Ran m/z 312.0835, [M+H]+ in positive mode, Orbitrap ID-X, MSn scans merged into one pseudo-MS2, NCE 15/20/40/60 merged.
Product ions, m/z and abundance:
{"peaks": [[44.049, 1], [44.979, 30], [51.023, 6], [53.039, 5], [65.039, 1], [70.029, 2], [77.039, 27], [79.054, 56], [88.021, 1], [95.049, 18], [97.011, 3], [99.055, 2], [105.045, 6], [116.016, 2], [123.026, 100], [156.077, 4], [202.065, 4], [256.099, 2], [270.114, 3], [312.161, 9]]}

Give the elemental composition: C13H17N3O2S2. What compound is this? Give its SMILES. N1CCN(C(=O)N2CCSC(c3cccs3)CC2)C1=O.
